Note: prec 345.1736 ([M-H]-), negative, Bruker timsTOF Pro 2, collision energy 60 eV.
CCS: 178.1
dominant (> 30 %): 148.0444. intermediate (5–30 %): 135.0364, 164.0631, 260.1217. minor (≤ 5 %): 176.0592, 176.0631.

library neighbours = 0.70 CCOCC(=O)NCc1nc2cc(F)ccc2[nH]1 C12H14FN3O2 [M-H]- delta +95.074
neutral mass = 346.1805
formula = C18H23FN4O2
smiles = O=C(NC1CC1)C(O)C1CCN(Cc2nc3c(F)cccc3[nH]2)CC1
